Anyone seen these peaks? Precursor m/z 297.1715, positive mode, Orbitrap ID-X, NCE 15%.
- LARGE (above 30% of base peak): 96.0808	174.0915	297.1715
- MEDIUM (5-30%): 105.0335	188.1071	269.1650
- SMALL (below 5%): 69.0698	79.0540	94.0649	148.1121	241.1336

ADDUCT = [M+H]+
CANDIDATE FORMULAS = C14H29FOS2 (-0.5 ppm), C17H20N4O (+1.7 ppm), C13H25FO6 (+2.4 ppm), C17H28S2 (+3.3 ppm); 9 CHNOPSFCl formulas within 5 ppm
FORMULA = C17H20N4O
DIAGNOSTIC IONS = 105.0335 = benzoyl
SMILES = O=C(c1ccccc1)N1CCC(Cn2cc(C3CC3)nn2)C1
